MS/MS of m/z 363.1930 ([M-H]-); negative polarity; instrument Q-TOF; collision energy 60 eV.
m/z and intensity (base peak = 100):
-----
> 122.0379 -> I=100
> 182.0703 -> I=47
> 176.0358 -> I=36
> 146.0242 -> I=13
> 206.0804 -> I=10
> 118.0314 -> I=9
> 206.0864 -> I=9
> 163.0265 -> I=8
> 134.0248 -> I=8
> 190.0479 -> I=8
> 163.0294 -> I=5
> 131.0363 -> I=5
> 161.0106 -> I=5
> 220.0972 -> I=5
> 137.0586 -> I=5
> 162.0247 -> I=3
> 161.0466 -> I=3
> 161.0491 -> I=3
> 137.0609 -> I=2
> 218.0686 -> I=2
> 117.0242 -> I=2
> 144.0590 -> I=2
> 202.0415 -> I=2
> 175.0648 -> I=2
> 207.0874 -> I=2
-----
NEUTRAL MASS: 364.1998
PRECURSOR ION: C19H27N2O5-
FORMULA: C19H28N2O5
GROUPS: amide, methoxy, benzene ring
SMILES: CC(C)C(NC(=O)c1cc(OC)cc(OC)c1)C(=O)NCC1CCCO1
NAME: 2-[(3,5-dimethoxyphenyl)formamido]-3-methyl-N-[(oxolan-2-yl)methyl]butanamide
